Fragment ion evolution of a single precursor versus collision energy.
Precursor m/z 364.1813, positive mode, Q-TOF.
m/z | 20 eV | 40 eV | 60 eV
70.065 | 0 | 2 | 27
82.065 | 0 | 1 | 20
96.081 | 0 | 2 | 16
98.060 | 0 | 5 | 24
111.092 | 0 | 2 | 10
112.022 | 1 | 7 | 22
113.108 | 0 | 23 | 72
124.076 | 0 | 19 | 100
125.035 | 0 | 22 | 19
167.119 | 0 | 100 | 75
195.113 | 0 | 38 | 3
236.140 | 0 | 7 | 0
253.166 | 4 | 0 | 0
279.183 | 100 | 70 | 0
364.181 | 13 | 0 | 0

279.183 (C14H23N4O2+) rules the low-energy spectrum, and 124.076 (C7H10NO+) rules the high-energy one.
Question: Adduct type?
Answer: [M+H]+
Question: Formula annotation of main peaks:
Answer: 279.183 C14H23N4O2+; 195.113 C10H15N2O2+; 167.119 C9H15N2O+; 125.035 C5H5N2O2+; 124.076 C7H10NO+; 113.108 C6H13N2+; 112.022 C5H6NS+; 98.060 C5H8NO+
Question: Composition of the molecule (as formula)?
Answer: C17H25N5O2S
Question: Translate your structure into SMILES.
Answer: CC(C)c1noc(CCC(=O)N2CCN(C(C)c3nccs3)CC2)n1
